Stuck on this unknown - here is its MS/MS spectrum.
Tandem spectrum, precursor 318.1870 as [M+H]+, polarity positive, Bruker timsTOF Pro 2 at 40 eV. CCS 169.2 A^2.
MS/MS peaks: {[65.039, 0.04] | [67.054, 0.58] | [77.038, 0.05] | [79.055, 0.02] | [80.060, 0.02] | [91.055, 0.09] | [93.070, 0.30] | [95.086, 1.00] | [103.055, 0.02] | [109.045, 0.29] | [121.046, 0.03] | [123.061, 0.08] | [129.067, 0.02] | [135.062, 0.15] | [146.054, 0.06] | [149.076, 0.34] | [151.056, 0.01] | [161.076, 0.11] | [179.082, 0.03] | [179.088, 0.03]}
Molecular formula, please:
C19H24FNO2
Structure, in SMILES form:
O=C(NC(C1CC1)C1CC1)C1(c2cccc(F)c2)CCOCC1
